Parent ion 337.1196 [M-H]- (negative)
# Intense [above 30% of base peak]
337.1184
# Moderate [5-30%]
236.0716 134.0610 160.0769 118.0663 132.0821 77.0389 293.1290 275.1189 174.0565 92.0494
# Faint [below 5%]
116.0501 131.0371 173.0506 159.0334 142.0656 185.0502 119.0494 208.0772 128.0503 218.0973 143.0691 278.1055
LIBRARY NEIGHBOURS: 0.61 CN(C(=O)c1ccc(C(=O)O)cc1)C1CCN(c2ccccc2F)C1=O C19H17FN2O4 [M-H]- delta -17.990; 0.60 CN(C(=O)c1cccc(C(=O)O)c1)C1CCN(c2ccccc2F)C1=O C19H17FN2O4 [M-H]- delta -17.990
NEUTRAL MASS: 338.1267
CANDIDATE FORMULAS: C19H18N2O4 (+0.6 ppm), C13H20F2N2O6 (-6.1 ppm), C17H15FN6O (-6.7 ppm), C12H23N2O7P (+7.7 ppm), C14H24F2N2OS2 (-8.7 ppm); 73 CHNOPSFCl formulas within 10 ppm
FORMULA: C19H18N2O4
FRAGMENTS: 293.1290 C18H17N2O2-; 275.1189 C18H15N2O-; 174.0565 C10H8NO2-; 160.0769 C10H10NO-; 134.0610 C8H8NO-; 132.0821 C9H10N-; 118.0663 C8H8N-; 77.0389 C6H5-
SMILES: CN(C(=O)c1cccc(C(=O)O)c1)C1CCN(c2ccccc2)C1=O
NAME: 3-[methyl(2-oxo-1-phenylpyrrolidin-3-yl)carbamoyl]benzoic acid
INSTRUMENT: Bruker timsTOF Pro 2
COLLISION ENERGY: stepped 20/40/60 eV
CCS: 192.1
